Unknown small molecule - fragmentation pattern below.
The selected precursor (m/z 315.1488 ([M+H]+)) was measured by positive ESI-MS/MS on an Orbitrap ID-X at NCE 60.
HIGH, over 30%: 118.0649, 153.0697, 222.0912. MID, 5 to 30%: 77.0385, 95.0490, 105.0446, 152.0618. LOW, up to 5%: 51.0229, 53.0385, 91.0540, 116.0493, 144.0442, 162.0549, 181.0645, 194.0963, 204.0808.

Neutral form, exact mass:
314.1419
Precursor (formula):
C21H19N2O+
Which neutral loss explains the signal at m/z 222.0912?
C6H7N
Suggest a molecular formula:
C21H18N2O
Candidate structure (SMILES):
CC1=Nc2ccccc2C(O)(c2ccccc2)N1c1ccccc1
Name:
2-methyl-3,4-diphenyl-3,4-dihydro-4-quinazolinol
